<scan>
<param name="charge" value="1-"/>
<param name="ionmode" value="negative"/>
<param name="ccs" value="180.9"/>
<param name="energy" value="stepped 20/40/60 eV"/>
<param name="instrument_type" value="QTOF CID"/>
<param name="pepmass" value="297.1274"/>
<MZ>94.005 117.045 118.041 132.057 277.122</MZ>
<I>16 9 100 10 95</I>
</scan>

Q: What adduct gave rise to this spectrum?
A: [M-H]-
Q: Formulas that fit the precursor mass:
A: C12H24FO5P (+0.5 ppm), C15H15FN6 (+1.5 ppm), C11H20F2N2O5 (+2.2 ppm); 33 CHNOPSFCl formulas within 10 ppm
Q: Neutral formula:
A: C15H15FN6
Q: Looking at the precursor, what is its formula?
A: C15H14FN6-
Q: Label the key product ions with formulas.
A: 277.122 C15H13N6-, 132.057 C7H6N3-, 118.041 C6H4N3-, 117.045 C7H5N2-
Q: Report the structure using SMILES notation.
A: N#Cc1ccc(NCC2CC(F)CN2c2cccnn2)nc1
